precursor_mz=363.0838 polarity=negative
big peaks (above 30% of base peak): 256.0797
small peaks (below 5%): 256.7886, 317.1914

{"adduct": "[M-H]-", "formula": "C17H20N2O3S2", "smiles": "CS(=O)(=O)NCCc1ccc(C(=O)N2CCc3ccccc3C2)s1", "instrument": "Bruker timsTOF Pro 2", "collision_energy": "20 eV", "ccs": "195.2"}
